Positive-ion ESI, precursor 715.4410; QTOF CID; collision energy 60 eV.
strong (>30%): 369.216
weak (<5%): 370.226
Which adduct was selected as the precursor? [2M+Na]+. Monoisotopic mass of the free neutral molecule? 346.2256. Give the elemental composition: C20H30N2O3. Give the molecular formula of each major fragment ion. 369.216 C20H30N2NaO3+.
